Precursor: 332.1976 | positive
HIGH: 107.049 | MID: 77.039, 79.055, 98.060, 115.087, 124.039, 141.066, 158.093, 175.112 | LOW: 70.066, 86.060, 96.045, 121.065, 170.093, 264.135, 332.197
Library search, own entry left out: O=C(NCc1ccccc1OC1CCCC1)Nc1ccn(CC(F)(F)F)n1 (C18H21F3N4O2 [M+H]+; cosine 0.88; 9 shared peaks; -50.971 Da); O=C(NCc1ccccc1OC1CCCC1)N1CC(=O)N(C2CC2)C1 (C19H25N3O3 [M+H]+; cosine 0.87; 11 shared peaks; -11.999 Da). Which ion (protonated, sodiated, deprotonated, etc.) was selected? [M+H]+. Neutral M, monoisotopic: 331.1896. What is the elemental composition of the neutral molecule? C18H25N3O3. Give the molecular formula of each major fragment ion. 175.112 C12H15O+; 158.093 C6H12N3O2+; 141.066 C6H9N2O2+; 107.049 C7H7O+; 98.060 C5H8NO+. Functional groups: amide; urea; benzene ring; pyrrolidine. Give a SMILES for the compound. NC(=O)C1CCN(C(=O)NCc2ccccc2OC2CCCC2)C1. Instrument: Bruker timsTOF Pro 2. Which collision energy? 20/40/60 eV combined. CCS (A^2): 182.0.
